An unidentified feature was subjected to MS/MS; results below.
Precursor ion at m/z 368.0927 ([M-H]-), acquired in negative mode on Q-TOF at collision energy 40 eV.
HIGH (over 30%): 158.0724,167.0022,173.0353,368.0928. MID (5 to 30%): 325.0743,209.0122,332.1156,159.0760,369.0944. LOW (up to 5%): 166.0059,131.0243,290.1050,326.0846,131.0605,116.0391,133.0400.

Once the [M-H]- adduct is accounted for, M = 368.0927 + 1.0073 = 369.1000 Da.
122 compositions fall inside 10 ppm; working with C18H16ClN5O2 (+2.0 ppm; RDBE 13).
So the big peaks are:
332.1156 C18H14N5O2-, loss of hydrogen chloride (ClH)
209.0122 C9H6ClN2O2-, loss of C9H9N3
173.0353 C9H5N2O2-, loss of C9H10ClN3
167.0022 C7H4ClN2O-, loss of C11H11N3O
158.0724 C9H8N3-, loss of C9H7ClN2O2
Substructure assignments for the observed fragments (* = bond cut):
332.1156 *c1cc(NC(=O)c2cncc(-c3cnn(C)c3)c2)ccc1NC(C)=O
209.0122 *C(=O)Nc1ccc(NC(C)=O)c(Cl)c1
173.0353 *C(=O)Nc1ccc(NC(C)=O)c(*)c1
158.0724 *c1cncc(-c2cnn(C)c2)c1
Record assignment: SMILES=CC(=O)Nc1ccc(NC(=O)c2cncc(-c3cnn(C)c3)c2)cc1Cl; formula=C18H16ClN5O2
Positional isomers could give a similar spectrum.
